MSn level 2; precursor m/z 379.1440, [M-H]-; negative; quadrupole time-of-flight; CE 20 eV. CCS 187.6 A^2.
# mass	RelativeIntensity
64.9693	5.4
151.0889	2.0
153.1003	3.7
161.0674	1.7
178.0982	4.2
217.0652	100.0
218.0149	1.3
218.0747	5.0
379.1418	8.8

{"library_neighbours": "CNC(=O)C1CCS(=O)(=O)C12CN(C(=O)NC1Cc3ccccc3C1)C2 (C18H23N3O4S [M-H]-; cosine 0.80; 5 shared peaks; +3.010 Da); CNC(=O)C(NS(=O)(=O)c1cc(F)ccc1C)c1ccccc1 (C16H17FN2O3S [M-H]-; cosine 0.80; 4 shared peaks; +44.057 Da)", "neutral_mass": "380.1518", "candidate_formulas": "C17H24N4O4S (-1.4 ppm), C18H25N2O5P (+3.1 ppm), C17H22ClFN6O (-3.9 ppm), C19H22F2N2O4 (-9.2 ppm); 103 CHNOPSFCl formulas within 10 ppm", "formula": "C17H24N4O4S", "smiles": "C1N(C(=O)NCc2ccncc2CC)CC12C(C(=O)NC)CCS2(=O)=O"}
